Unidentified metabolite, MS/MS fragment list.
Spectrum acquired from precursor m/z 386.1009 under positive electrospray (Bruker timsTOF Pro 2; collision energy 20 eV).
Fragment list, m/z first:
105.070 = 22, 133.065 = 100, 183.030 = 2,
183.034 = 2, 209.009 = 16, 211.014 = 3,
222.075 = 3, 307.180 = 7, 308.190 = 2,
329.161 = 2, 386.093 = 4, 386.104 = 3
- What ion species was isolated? [M+H]+
- So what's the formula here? C18H16ClN5O3
- How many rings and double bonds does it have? 13
- Translate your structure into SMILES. COc1cc(-n2cnnn2)c(Cl)cc1C(=O)NC1CCOc2ccccc21
